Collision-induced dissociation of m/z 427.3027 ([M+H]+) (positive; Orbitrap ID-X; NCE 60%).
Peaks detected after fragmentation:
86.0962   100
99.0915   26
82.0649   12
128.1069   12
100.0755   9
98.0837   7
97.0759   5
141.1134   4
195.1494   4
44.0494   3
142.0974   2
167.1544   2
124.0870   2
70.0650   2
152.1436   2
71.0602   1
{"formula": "C20H38N6O4", "smiles": "NC(N)=NCCCC(C=O)NC(=O)C(CC(C)C)NC(=O)C(CC(C)C)NC(C)=O", "name": "Leupeptin"}
